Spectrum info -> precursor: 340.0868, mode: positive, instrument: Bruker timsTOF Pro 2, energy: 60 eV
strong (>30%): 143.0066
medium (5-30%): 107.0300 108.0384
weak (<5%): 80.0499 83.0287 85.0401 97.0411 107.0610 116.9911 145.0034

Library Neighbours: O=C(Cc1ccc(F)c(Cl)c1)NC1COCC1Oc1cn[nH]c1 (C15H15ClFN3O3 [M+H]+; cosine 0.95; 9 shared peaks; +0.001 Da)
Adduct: [M+H]+
Formula: C15H15ClFN3O3
Fragments: 143.0066 C7H5ClF+, 107.0300 C7H4F+, 85.0401 C3H5N2O+
Smiles: c1cc(F)cc(Cl)c1CC(=O)NC1COCC1Oc1cn[nH]c1
